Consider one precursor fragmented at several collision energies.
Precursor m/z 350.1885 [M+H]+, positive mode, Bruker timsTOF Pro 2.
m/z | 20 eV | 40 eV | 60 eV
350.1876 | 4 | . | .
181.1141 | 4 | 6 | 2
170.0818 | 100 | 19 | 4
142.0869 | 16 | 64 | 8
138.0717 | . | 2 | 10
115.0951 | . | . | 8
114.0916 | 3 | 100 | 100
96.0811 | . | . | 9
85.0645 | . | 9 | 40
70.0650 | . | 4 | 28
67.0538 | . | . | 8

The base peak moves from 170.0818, C8H12NO3+, at the lowest energy to 114.0916, C6H12NO+, at the highest.
{"formula": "C18H24FN3O3", "smiles": "O=C(CN1CCCCC(O)C1=O)N1CCN(c2ccccc2F)CC1", "name": "1-{2-[4-(2-fluorophenyl)piperazin-1-yl]-2-oxoethyl}-3-hydroxyazepan-2-one"}
